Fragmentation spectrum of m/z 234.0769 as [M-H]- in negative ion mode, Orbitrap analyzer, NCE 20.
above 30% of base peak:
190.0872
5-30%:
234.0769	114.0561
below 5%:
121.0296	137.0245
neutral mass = 235.0845
candidate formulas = C10H15F2NOS (-0.3 ppm), C12H13NO4 (-1.2 ppm), C6H14N5O3P (+3.2 ppm), C13H14FNS (+4.6 ppm); 6 CHNOPSFCl formulas within 5 ppm
formula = C12H13NO4
fragments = 190.0872 C11H12NO2-; 114.0561 C5H8NO2-
smiles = O=C(O)C1CCCN1C(=O)c1ccccc1O
name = 1-(2-hydroxybenzoyl)pyrrolidine-2-carboxylic acid
